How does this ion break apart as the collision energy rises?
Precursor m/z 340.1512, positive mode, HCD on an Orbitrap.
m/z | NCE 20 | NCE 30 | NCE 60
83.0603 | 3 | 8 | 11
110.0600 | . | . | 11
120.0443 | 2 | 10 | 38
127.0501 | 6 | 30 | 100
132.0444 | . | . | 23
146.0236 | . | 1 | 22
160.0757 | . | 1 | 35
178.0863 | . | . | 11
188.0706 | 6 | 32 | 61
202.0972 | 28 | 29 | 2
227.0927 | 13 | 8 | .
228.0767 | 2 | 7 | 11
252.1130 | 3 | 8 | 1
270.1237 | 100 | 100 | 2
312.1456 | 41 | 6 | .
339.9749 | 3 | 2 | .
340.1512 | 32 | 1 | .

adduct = [M+H]+
formula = C16H17N7O2
smiles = Cn1ccnc1C(=O)c1cccc(NC(=O)CCCn2cnnn2)c1
